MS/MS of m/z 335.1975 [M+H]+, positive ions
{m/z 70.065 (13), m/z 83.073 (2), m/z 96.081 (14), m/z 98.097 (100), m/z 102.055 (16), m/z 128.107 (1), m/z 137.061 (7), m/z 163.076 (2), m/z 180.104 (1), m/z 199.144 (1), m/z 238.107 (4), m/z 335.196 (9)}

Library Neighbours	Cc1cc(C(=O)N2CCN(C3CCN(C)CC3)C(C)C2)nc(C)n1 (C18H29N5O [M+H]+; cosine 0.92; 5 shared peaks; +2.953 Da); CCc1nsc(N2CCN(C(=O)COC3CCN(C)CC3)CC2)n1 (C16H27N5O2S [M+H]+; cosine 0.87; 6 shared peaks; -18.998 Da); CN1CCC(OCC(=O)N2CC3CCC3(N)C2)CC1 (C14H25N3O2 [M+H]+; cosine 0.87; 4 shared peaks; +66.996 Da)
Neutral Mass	334.1893
Formula	C18H26N2O4
Fragments	102.055 C4H8NO2+, 98.097 C6H12N+, 96.081 C6H10N+
Smiles	COc1ccc2c(c1)OCCN(C(=O)COC1CCN(C)CC1)C2
Instrument	Bruker timsTOF Pro 2
Collision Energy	40 eV
Ccs	179.2
